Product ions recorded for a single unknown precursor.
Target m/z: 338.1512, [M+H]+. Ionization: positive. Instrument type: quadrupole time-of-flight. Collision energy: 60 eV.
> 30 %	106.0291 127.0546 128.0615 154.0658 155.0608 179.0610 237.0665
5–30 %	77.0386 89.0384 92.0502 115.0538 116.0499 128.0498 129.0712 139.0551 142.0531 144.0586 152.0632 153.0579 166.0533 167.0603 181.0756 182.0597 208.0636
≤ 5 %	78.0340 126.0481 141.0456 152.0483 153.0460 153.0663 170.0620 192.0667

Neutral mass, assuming [M+H]+: 338.1512 - 1.0073 = 337.1439 Da.
Mass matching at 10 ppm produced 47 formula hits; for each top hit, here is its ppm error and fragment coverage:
C17H24NO4P -1.1 ppm, 89%
C17H16FN7 -3.6 ppm, 83%
C19H19N3O3 +3.8 ppm, 100%
C9H17F2N9O3 +5.0 ppm, 89%
C13H20N7O2P +6.9 ppm, 84%
C19H19N3O3 is favoured by the fragmentation data (+3.8 ppm; RDBE 12).
Given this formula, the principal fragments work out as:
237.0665 C14H9N2O2+, loss of C5H11NO
181.0756 C12H9N2+, loss of C7H11NO3
179.0610 C12H7N2+, loss of C7H13NO3
155.0608 C10H7N2+, loss of C9H13NO3
77.0386 C6H5+, loss of C13H15N3O3; phenyl
Which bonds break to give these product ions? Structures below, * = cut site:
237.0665 *C(=O)c1cc(-c2ccco2)nn1-c1ccccc1
77.0386 *c1ccccc1
Compound: O=C(c1cc(-c2ccco2)nn1-c1ccccc1)N1CCCOCC1; Formula: C19H19N3O3
